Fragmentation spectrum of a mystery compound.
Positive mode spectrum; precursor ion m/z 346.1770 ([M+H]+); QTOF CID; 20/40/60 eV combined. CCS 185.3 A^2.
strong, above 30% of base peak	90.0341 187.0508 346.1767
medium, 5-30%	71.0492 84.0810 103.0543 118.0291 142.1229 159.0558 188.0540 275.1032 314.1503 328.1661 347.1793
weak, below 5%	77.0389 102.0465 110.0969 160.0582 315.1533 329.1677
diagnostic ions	77.0389 = phenyl
formula	C18H23N3O4
rdbe	9
groups	amide, methoxy, benzene ring, morpholine
smiles	COCC1CN(C(=O)c2cccc(-c3nnc(C)o3)c2)CC(C)(C)O1
